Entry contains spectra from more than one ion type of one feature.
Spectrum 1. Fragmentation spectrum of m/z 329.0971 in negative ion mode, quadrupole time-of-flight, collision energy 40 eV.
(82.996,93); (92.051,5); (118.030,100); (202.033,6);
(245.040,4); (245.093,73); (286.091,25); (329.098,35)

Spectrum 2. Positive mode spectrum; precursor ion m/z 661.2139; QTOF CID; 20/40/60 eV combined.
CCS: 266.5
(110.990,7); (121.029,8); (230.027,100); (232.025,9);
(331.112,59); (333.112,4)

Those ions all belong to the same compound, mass 330.1044 from 329.0971 as [M-H]-; 330.1033 from 661.2139 as [2M+H]+.
Which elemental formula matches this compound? C17H18N2O3S. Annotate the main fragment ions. from the [2M+H]+ precursor, 230.027 C12H8NO2S+; 110.990 C5H3OS+. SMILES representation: O=C(Nc1ccc(C(=O)NC2CCOCC2)cc1)c1ccsc1. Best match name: N-{4-[(oxan-4-yl)carbamoyl]phenyl}thiophene-3-carboxamide.
